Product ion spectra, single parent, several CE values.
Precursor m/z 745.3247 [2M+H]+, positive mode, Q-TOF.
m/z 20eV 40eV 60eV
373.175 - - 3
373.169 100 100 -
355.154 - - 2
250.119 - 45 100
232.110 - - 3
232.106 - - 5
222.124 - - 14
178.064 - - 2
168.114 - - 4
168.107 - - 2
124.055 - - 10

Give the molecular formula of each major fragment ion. 250.119 C12H16N3O3+, 222.124 C11H16N3O2+, 124.055 C7H7FN+. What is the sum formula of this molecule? C19H21FN4O3. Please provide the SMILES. O1CCC(c2cc(NC(=O)C3CC(=O)N(c4ccc(F)cc4)C3)n[nH]2)CC1.
